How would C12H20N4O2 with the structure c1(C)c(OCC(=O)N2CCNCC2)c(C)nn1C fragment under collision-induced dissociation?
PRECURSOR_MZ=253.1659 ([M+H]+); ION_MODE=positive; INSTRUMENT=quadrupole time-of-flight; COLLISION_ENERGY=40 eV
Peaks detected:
s [30-100%]: m/z 85.0767 [C4H9N2+],98.0610 [C5H8NO+],99.0927 [C5H11N2+],125.0720 [C6H9N2O+],127.0879 [C6H11N2O+],139.0878 [C7H11N2O+]
m [5-30%]: m/z 68.0502 [C4H6N+],87.0925 [C4H11N2+],97.0764 [C5H9N2+],109.0768 [C6H9N2+],111.0933 [C6H11N2+],113.0725 [C5H9N2O+],123.0923 [C7H11N2+],124.0650 [C6H8N2O+],137.0723 [C7H9N2O+],149.0719 [C8H9N2O+]
CCS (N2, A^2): 160.8
